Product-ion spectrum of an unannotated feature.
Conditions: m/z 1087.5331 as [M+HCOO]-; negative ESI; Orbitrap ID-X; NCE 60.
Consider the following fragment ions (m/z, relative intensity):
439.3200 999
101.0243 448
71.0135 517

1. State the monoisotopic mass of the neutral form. 1042.5349
2. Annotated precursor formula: C53H83O23-
3. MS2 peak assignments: 101.0243 C4H5O3-, 71.0135 C3H3O2-
4. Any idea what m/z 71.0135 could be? C3H3O2-
5. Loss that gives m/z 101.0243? C49H78O20
6. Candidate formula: C52H82O21
7. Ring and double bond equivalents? 12
8. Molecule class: Prenol lipids / Terpene glycosides
9. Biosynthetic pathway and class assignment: Terpenoids / Triterpenoids
10. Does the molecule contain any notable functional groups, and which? ester, alcohol, glycoside
11. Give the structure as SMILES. C=C1CCC2(C(=O)OC3OC(CO)C(O)C(O)C3O)CCC3(C)C(=CCC4C5(C)CCC(OC6OC(CO)C(OC7OC(C)C(O)C(O)C7O)C(OC7OCC(O)C(O)C7O)C6O)C(C)(C)C5CCC43C)C2C1
